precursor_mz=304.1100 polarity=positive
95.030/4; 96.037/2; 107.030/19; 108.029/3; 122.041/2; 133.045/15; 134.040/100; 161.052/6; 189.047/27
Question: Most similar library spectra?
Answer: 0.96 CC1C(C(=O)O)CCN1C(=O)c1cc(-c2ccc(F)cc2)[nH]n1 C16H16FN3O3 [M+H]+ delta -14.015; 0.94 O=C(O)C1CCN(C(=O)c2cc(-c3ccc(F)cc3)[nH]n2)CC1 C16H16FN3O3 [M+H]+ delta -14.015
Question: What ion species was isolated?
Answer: [M+H]+
Question: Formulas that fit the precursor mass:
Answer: C15H14FN3O3 (+2.7 ppm), C10H23ClFN3S2 (+7.0 ppm), C8H11F2N9O2 (+7.7 ppm); 46 CHNOPSFCl formulas within 10 ppm
Question: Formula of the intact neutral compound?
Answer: C15H14FN3O3
Question: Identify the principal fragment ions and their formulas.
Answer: 189.047 C10H6FN2O+, 161.052 C9H6FN2+, 95.030 C6H4F+
Question: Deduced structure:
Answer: O=C(O)C1CCCN1C(=O)c1cc(-c2ccc(F)cc2)[nH]n1
Question: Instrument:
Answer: Bruker timsTOF Pro 2
Question: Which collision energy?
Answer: 60 eV
Question: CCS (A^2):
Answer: 169.6
